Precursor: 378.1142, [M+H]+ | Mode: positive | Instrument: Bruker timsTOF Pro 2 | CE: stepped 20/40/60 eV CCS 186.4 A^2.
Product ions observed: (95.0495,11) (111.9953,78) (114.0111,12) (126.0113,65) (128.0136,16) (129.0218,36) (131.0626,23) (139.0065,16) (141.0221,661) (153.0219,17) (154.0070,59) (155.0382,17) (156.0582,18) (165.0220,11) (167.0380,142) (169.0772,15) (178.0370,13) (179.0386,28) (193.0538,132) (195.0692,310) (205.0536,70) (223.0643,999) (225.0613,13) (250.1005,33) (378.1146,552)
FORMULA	C19H21Cl2N3O
SMILES	CCN(C(=O)C1CCN(c2ccc(Cl)cn2)CC1)c1ccccc1Cl
